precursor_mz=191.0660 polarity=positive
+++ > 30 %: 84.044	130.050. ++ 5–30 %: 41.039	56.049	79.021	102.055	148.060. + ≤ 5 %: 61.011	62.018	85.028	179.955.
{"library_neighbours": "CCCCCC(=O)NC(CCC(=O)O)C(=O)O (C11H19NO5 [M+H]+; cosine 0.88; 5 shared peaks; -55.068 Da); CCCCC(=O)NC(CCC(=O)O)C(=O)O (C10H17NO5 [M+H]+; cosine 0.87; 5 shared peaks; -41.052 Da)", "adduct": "[M+H]+", "formula": "C6H10N2O5", "precursor_ion": "C6H11N2O5+", "groups": "carboxylic acid, urea", "name": "Carglumic acid", "smiles": "NC(=O)NC(CCC(=O)O)C(=O)O", "reported_from": "Homo sapiens, Caenorhabditis elegans", "instrument": "Orbitrap ID-X, MSn scans merged into one pseudo-MS2", "collision_energy": "merged NCE 20/30/40/60"}
